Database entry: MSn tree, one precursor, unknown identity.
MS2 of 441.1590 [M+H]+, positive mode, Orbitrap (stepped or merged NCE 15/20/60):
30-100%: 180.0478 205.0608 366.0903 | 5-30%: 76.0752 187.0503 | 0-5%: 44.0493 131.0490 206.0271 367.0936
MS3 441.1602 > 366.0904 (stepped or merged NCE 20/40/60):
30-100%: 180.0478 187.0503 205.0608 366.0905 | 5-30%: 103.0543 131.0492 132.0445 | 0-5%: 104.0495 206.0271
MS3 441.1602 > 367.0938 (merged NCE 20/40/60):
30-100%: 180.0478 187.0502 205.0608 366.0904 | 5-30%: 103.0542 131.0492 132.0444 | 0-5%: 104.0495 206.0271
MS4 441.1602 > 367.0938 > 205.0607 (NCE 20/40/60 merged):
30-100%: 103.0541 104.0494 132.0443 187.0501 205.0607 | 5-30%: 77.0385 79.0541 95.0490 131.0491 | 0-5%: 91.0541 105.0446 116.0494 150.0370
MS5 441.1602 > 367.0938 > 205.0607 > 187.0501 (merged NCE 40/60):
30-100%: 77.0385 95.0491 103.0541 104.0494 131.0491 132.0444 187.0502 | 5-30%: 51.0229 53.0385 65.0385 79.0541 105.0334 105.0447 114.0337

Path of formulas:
C22H25N4O4S+ -(C3H9NO)-> C19H16N3O3S+
- Which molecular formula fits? C22H24N4O4S
- Which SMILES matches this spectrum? COCCNC(=O)c1c(NC(=O)c2cc(-c3ccccc3O)n[nH]2)sc2c1CCCC2
